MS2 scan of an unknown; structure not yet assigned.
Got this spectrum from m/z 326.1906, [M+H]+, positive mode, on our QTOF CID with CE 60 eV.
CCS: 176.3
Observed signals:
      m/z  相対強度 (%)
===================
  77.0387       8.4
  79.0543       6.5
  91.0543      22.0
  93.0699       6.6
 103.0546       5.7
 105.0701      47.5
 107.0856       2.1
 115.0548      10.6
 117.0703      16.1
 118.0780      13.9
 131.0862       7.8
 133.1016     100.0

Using [M+H]+, the arithmetic 326.1906 - 1.0073 gives 325.1833 Da for M.
26 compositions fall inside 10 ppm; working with C16H27N3O2S (+2.8 ppm; RDBE 5).
Assign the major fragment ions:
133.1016 C10H13+, loss of C6H15N3O2S
118.0780 C9H10+, loss of C7H18N3O2S
117.0703 C9H9+, loss of C7H19N3O2S
105.0701 C8H9+, loss of C8H19N3O2S
91.0543 C7H7+, loss of C9H21N3O2S; benzyl/tropylium
Substructures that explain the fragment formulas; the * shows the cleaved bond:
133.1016 *Cc1c(C)cc(C)cc1C
118.0780 *c1c(C)cc(C)cc1C
117.0703 *c1c(C)cc(C)cc1C
Verdict: N-({1-[(2,4,6-trimethylphenyl)methyl]piperidin-3-yl}methyl)aminosulfonamide, formula C16H27N3O2S, SMILES Cc1cc(C)c(CN2CCCC(CNS(N)(=O)=O)C2)c(C)c1.
